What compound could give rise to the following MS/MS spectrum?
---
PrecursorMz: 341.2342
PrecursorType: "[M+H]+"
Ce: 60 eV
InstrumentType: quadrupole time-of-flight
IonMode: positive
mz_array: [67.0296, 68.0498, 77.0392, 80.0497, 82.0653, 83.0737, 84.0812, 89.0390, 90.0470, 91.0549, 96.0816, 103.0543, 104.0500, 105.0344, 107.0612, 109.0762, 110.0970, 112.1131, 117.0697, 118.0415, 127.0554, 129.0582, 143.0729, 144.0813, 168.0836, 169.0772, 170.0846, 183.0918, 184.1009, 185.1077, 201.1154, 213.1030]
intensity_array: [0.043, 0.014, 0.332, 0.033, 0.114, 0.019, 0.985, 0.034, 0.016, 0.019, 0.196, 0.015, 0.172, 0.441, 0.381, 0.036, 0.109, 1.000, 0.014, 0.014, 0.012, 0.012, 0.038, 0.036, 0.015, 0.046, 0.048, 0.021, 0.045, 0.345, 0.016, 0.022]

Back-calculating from [M+H]+, 341.2342 - 1.0073 yields a neutral mass of 340.2269 Da.
Formula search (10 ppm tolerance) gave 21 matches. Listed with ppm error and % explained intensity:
C17H29FN4O2 -1.6 ppm, 89%
C20H28N4O +1.8 ppm, 100%
C18H33N2O2P -3.1 ppm, 88%
Assigned: C20H28N4O; ppm error +1.8; rings + double bonds 9.
The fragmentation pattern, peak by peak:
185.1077 C12H13N2+, loss of C8H16N2O
112.1131 C7H14N+, loss of C13H15N3O
107.0612 C6H7N2+, loss of C14H22N2O
105.0344 C7H5O+, loss of C13H24N4; benzoyl
84.0812 C5H10N+, loss of C15H19N3O; tetrahydropyridinium (piperidine type)
Proposed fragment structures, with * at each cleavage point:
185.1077 *c1ccc(Cn2nc(C)cc2C)cc1
112.1131 *C1CCCN(CC)C1
107.0612 *Cn1nc(C)cc1C
105.0344 *C(=O)c1ccc(*)cc1
These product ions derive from CCN1CCCC(NC(=O)c2ccc(Cn3nc(C)cc3C)cc2)C1, molecular formula C20H28N4O.
